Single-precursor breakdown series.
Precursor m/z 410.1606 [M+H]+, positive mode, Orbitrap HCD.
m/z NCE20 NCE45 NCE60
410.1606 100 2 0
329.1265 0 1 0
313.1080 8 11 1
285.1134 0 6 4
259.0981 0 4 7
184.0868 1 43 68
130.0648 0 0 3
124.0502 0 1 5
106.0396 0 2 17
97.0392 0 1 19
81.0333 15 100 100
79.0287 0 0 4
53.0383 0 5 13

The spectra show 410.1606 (C24H20N5O2+) as the strongest signal at low energy, with 81.0333 (C5H5O+) taking its place at high energy.
{"fragments": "313.1080 C19H13N4O+; 81.0333 C5H5O+; 53.0383 C4H5+", "formula": "C24H19N5O2", "smiles": "O=C(NCc1ccco1)c1cccc(Nc2c(-c3ccccc3)nc3cnccn23)c1", "name": "N-[(FURAN-2-YL)METHYL]-3-({2-PHENYLIMIDAZO[1,2-A]PYRAZIN-3-YL}AMINO)BENZAMIDE"}
